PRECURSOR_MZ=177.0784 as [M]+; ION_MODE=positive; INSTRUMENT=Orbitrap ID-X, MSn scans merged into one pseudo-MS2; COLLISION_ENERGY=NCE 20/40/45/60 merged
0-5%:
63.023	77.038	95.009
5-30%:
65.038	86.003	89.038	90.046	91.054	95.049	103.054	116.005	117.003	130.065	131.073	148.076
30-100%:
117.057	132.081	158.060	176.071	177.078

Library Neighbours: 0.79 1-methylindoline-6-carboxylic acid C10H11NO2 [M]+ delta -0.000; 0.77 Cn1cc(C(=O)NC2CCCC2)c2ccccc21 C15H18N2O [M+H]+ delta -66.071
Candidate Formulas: C10H11NO2 (-0.2 ppm), C5H12ClN5 (+4.7 ppm)
Formula: C10H11NO2
Fragments: 176.071 C10H10NO2+; 132.081 C9H10N+; 117.057 C8H7N+
Rdbe: 6
Name: 1-Methylindoline-5-carboxylic acid
Smiles: CN1CCc2cc(C(=O)O)ccc21
